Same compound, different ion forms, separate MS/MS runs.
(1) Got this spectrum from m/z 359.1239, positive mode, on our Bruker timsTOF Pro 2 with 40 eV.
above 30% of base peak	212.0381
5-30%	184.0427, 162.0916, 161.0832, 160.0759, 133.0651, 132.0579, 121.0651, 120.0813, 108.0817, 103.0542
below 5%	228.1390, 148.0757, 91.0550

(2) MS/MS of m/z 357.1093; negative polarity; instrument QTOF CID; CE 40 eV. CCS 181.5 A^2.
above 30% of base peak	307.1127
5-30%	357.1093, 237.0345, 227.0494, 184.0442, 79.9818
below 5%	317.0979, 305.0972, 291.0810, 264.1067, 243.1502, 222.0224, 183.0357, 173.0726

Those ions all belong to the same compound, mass 358.1166 from 359.1239 as [M+H]+; 358.1166 from 357.1093 as [M-H]-.
formula: C16H20F2N2O3S
fragments: from the [M-H]- precursor, 307.1127 C15H19N2O3S-; 237.0345 C10H9N2O3S-; 227.0494 C9H11N2O3S-; 184.0442 C8H10NO2S-; 79.9818 H2NO2S-
smiles: Cc1cc(S(N)(=O)=O)cc(C(=O)N2CCC3(C)C(C2)C3(F)F)c1C
